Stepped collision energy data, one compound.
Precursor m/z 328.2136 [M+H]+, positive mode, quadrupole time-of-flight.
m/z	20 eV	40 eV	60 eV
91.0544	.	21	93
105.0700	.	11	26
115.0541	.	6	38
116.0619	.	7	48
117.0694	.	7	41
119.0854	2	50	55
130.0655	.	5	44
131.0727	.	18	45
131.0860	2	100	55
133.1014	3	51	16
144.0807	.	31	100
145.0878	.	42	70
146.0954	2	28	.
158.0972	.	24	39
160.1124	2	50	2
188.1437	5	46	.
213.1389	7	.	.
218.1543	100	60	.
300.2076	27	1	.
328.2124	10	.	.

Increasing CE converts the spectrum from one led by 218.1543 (C14H20NO+) to one led by 144.0807 (C10H10N+).
FRAGMENTS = 218.1543 C14H20NO+; 188.1437 C13H18N+; 160.1124 C11H14N+; 158.0972 C11H12N+; 146.0954 C10H12N+; 145.0878 C10H11N+; 144.0807 C10H10N+; 133.1014 C10H13+
FORMULA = C18H25N5O
SMILES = C1(n2nnnc2CN2CC(c3cc(C)ccc3C)OCC2C)CC1
NAME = 4-[(1-cyclopropyl-1H-1,2,3,4-tetrazol-5-yl)methyl]-2-(2,5-dimethylphenyl)-5-methylmorpholine
